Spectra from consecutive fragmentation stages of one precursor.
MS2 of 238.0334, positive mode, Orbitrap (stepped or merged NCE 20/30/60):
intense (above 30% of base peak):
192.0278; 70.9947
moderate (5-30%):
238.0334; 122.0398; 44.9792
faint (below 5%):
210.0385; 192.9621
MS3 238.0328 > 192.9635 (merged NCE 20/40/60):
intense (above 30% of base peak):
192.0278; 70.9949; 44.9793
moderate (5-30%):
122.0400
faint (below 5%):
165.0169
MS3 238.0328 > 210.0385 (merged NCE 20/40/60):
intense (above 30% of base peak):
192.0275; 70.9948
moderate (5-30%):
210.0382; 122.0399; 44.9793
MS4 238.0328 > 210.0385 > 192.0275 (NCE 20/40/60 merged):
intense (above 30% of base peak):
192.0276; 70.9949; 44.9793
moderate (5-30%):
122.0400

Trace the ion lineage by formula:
C11H9FNO2S+ -(CO)-> C10H9FNOS+ -(H2O)-> C10H7FNS+
Adduct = [M+H]+
Formula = C11H8FNO2S
Smiles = O=C(O)Cc1csc(-c2ccc(F)cc2)n1
